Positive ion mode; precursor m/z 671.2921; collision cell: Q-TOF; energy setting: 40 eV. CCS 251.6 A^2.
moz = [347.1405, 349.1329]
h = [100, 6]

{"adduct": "[2M+Na]+", "formula": "C16H24N2O3S"}
